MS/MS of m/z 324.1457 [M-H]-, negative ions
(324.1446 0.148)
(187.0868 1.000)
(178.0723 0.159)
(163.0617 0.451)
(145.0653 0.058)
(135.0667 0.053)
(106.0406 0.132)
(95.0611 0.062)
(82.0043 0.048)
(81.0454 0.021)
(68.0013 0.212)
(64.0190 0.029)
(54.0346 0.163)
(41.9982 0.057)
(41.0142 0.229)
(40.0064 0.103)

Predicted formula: C17H19N5O2. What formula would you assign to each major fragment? 178.0723 C7H8N5O-, 163.0617 C7H7N4O-, 68.0013 C2N2O-, 41.0142 CHN2-, 40.0064 CN2-. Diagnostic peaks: 41.9982 = cyanate. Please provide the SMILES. Cc1cc(-c2nnc(NC(=O)Cc3ccc(C)c(C)c3)o2)n(C)n1. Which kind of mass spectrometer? Orbitrap ID-X, MSn scans merged into one pseudo-MS2. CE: merged NCE 20/30/40/60.
